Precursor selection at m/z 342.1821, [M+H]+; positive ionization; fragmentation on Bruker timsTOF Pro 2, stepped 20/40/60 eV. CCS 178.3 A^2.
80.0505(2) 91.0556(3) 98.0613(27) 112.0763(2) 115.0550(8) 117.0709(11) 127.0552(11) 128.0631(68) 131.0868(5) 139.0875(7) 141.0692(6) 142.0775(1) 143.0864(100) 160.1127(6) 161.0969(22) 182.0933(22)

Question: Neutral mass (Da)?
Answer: 341.1739
Question: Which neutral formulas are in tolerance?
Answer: C12H23N9OS (+0.6 ppm), C11H25ClFN7O2 (+1.7 ppm), C17H28NO4P (-2.3 ppm), C19H23N3O3 (+2.6 ppm), C9H21F6N7 (-4.2 ppm); 41 CHNOPSFCl formulas within 10 ppm
Question: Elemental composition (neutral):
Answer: C19H23N3O3
Question: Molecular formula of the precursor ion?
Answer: C19H24N3O3+
Question: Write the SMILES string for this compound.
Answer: Cc1noc(C2CC2)c1NC(=O)NC1(CO)CCCc2ccccc21
